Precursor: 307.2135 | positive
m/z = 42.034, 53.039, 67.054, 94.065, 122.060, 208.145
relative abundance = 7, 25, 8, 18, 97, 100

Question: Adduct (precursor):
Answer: [M+H]+
Question: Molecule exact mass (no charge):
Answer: 306.2056
Question: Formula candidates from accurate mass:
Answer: C9H26N10S (-0.1 ppm), C16H26N4O2 (+2.1 ppm), C16H34OS2 (+3.6 ppm), C11H27ClN8 (+4.9 ppm); 7 CHNOPSFCl formulas within 5 ppm
Question: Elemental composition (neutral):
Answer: C16H26N4O2
Question: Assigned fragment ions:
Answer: 208.145 C11H18N3O+, 122.060 C7H8NO+, 94.065 C6H8N+, 67.054 C5H7+, 53.039 C4H5+
Question: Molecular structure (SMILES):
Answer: COc1ccc(CN2CCN(C(=O)NC(C)(C)C)CC2)cn1
Question: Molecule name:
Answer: N-TERT-BUTYL-4-[(6-METHOXYPYRIDIN-3-YL)METHYL]PIPERAZINE-1-CARBOXAMIDE
Question: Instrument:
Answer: Orbitrap ID-X, MSn scans merged into one pseudo-MS2
Question: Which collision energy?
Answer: merged NCE 15/20/40/60
